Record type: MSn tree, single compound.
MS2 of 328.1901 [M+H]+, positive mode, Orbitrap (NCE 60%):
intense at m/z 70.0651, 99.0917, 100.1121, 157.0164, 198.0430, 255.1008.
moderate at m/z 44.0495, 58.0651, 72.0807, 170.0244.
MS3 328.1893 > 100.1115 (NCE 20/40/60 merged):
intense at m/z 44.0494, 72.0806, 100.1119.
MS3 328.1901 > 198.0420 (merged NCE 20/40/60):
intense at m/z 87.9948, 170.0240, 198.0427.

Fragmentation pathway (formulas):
C15H27ClN5O+ -(C9H13ClN4O)-> C6H14N+
C15H27ClN5O+ -(C7H18N2)-> C8H9ClN3O+
Molecular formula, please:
C15H26ClN5O
2D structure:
CCN(CC)CCn1ncc(N2CCN(C)CC2)c(Cl)c1=O
